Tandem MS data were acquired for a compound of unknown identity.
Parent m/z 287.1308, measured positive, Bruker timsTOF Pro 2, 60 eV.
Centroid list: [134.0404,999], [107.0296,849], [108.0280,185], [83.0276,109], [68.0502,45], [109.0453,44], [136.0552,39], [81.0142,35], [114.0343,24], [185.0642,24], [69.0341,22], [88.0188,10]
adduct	[M+H]+
neutral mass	286.1230
fragments	136.0552 C8H7FN+; 134.0404 C8H5FN+; 109.0453 C7H6F+; 107.0296 C7H4F+; 68.0502 C4H6N+
formula	C15H15FN4O
rdbe	10
groups	tertiary amine, nitrile, benzene ring, pyrrolidine, aryl fluoride
smiles	Cc1noc(C2CCN(Cc3cc(F)ccc3C#N)C2)n1
